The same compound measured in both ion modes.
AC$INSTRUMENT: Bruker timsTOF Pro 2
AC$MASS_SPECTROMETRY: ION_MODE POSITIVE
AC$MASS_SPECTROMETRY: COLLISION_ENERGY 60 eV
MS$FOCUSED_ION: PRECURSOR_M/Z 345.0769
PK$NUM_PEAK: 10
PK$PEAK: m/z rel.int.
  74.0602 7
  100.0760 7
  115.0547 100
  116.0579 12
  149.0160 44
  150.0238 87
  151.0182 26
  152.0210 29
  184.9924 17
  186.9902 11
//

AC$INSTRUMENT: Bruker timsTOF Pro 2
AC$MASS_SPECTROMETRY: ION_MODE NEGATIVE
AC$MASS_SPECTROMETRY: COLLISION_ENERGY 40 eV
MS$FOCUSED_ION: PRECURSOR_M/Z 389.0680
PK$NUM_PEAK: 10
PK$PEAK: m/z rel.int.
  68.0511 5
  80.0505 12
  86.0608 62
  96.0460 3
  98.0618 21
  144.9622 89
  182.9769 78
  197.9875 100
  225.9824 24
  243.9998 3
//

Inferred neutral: 344.0696 from 345.0769 as [M+H]+; 344.0698 from 389.0680 as [M+HCOO]-
{"formula": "C15H18Cl2N2O3", "fragments": "from the [M+HCOO]- precursor, 225.9824 C10H6Cl2NO-; 197.9875 C9H6Cl2N-; 182.9769 C9H5Cl2-; 144.9622 C6H3Cl2-; 86.0608 C4H8NO-", "smiles": "O=C(NC1CCc2c1ccc(Cl)c2Cl)N1CCOC(CO)C1"}
